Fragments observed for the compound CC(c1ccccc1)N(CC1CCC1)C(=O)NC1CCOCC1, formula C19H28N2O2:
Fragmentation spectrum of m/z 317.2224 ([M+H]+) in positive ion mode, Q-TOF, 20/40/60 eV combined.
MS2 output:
idx	mass	Relative	ion
1	77.039	8	C6H5+
2	79.054	8	C6H7+
3	85.065	2	C5H9O+
4	102.092	8	C5H12NO+
5	103.055	7	C8H7+
6	105.070	100	C8H9+
7	317.223	3	C19H29N2O2+
